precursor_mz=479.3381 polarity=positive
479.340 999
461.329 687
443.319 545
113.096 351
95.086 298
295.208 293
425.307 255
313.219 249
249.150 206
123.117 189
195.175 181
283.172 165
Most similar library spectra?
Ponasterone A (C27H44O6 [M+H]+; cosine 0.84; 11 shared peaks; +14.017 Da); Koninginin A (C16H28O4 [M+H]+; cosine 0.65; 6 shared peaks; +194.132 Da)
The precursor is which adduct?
[M+H]+
Which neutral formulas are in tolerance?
C25H47FO7 (+0.5 ppm), C24H42F4N4O (+2.8 ppm), C28H46O6 (+2.9 ppm), C22H47FN6S2 (+4.3 ppm); 27 CHNOPSFCl formulas within 5 ppm
What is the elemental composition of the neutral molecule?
C28H46O6
Compound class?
Lipids and lipid-like molecules > Steroids and steroid derivatives > Bile acids, alcohols and derivatives
Structure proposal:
CC(C)C(C)CC(O)C(C)(O)C1CCC2(O)C3=CC(=O)C4CC(O)C(O)CC4(C)C3CCC12C
Which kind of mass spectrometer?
Orbitrap ID-X
Collision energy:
NCE 20
